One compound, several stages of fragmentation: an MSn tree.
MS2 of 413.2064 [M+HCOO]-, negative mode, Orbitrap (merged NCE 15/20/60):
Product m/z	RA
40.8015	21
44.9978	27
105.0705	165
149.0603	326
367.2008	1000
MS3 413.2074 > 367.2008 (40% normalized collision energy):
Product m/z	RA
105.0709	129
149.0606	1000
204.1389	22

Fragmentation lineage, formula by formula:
C23H29N2O5- -(CH2O2)-> C22H27N2O3-
1. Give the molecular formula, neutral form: C22H28N2O3
2. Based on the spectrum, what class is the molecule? Benzene and substituted derivatives / Benzoic acids and derivatives
3. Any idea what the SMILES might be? COc1cccc(C(=O)NN(C(=O)c2cc(C)cc(C)c2)C(C)(C)C)c1C
4. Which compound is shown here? Methoxyfenozide
